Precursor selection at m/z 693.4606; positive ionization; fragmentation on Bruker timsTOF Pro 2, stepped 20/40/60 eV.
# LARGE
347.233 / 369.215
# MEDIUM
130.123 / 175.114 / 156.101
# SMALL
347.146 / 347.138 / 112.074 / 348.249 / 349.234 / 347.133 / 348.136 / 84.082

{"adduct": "[2M+H]+", "formula": "C20H30N2O3", "smiles": "CCOCC1CCN(C(=O)NCC2CCCc3cc(OC)ccc32)C1"}
